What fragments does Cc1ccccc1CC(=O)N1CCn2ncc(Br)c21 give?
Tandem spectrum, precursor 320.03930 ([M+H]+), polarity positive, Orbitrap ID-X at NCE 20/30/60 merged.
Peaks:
{"peaks": [[70.06470,6],[105.06947,18,"C8H9+"],[108.05563,3,"C5H6N3+"],[109.06299,61,"C5H7N3+"],[180.98416,6],[187.98177,100,"C5H7BrN3+"],[320.03891,4,"C14H15BrN3O+"]]}
